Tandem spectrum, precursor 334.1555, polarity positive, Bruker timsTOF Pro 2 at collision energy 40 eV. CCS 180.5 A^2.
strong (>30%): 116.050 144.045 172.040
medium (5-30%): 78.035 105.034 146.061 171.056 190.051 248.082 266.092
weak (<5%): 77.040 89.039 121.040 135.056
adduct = [M+H]+
neutral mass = 333.1477
formula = C20H19N3O2
precursor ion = C20H20N3O2+
diagnostic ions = 77.040 = phenyl
smiles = O=C(c1coc(-c2ccccc2)n1)N(c1ccccn1)C1CCCC1
